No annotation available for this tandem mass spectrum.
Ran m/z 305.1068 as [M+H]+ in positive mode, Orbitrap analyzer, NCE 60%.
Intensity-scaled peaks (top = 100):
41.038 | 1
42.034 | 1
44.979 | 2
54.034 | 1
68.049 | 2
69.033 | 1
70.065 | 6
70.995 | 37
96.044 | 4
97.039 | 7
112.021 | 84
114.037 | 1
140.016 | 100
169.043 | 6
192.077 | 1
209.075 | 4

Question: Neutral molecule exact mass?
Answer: 304.0994
Question: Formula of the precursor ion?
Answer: C14H17N4O2S+
Question: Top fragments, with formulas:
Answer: 140.016 C6H6NOS+; 112.021 C5H6NS+; 97.039 C4H5N2O+
Question: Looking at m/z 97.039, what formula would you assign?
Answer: C4H5N2O+
Question: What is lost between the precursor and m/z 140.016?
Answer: C8H11N3O
Question: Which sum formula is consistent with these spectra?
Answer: C14H16N4O2S
Question: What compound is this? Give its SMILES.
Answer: n1ccnc(OC2CCN(C(=O)c3sc(C)nc3C)C2)c1
